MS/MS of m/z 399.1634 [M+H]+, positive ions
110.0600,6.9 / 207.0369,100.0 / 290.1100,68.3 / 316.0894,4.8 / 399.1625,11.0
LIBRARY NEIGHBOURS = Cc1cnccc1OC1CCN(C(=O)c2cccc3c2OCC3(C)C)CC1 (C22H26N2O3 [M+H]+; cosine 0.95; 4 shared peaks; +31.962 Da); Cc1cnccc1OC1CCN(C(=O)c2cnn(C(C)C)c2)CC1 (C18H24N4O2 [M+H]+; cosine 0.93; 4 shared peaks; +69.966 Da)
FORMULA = C21H20F2N4O2
FRAGMENTS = 290.1100 C15H14F2N3O+, 207.0369 C10H5F2N2O+, 110.0600 C6H8NO+
SMILES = Cc1ccc(OC2CCN(C(=O)c3c[nH]nc3-c3c(F)cccc3F)CC2)nc1
INSTRUMENT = Bruker timsTOF Pro 2
COLLISION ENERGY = 20 eV
CCS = 186.2
